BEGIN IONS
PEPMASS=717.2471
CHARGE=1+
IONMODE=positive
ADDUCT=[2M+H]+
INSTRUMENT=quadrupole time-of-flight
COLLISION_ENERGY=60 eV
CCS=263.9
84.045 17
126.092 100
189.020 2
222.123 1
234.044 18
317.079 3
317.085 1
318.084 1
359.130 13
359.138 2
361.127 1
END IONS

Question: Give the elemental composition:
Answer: C18H19ClN4O2
Question: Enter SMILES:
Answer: C1C(=O)N(C(C)C)CC1NC(=O)c1ccnc(-c2ccc(Cl)cc2)n1
